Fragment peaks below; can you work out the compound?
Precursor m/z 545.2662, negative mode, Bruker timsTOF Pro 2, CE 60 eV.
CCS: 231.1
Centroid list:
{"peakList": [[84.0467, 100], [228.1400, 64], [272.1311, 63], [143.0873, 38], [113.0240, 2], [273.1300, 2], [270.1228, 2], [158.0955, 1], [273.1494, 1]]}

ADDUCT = [2M-H]-
PRECURSOR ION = C32H37N2O6-
FORMULA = C16H19NO3
NAME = 2-[(2,6-dimethyl-2,3-dihydro-1H-inden-1-yl)carbamoyl]cyclopropane-1-carboxylic acid
SMILES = Cc1ccc2c(c1)C(NC(=O)C1CC1C(=O)O)C(C)C2
